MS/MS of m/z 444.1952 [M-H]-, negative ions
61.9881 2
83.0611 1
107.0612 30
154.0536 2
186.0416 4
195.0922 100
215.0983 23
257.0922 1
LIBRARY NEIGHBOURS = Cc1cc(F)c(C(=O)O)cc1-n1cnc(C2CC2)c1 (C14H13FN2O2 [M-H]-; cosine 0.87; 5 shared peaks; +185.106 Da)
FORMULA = C24H24FN7O
CLASS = Organoheterocyclic compounds > Azoles > Imidazoles
SMILES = Cc1cc(F)c(C(=O)Nc2cccc(-c3nncn3C(C)C)n2)cc1-n1cnc(C2CC2)c1
NAME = Selonsertib
INSTRUMENT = Orbitrap ID-X
COLLISION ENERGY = 60% (normalized)
